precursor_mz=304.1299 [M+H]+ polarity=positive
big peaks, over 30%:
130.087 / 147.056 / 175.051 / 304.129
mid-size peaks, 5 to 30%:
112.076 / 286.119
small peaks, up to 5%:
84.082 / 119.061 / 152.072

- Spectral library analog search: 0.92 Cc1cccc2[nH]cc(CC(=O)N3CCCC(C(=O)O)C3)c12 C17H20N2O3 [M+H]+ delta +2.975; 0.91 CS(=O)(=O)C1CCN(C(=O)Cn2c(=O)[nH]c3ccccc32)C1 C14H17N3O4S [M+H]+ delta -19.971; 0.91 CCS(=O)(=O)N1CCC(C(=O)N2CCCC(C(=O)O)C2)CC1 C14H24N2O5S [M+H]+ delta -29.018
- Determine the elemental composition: C15H17N3O4
- Annotated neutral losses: H2O (water) to 286.119
- Structure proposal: O=C(O)C1CCCN(C(=O)Cn2c(=O)[nH]c3ccccc32)C1
- Compound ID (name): 1-[2-(2-oxo-2,3-dihydro-1H-1,3-benzodiazol-1-yl)acetyl]piperidine-3-carboxylic acid
- MS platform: Bruker timsTOF Pro 2
- CE: 20 eV
- CCS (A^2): 166.5
